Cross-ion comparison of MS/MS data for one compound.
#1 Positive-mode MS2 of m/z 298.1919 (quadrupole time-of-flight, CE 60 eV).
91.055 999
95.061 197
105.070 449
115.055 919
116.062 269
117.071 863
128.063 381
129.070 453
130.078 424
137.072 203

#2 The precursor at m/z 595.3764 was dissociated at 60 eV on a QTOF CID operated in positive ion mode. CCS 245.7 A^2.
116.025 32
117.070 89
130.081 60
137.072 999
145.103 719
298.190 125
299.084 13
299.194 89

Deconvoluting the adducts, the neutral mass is 297.1846 from 298.1919 as [M+H]+, 297.1846 from 595.3764 as [2M+H]+.
1. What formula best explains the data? C18H23N3O
2. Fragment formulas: from the [M+H]+ precursor, 129.070 C10H9+; 117.071 C9H9+; 115.055 C9H7+; 105.070 C8H9+; 91.055 C7H7+
3. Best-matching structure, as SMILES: CC(C)c1[nH]ncc1C(=O)NCC1CCCc2ccccc21
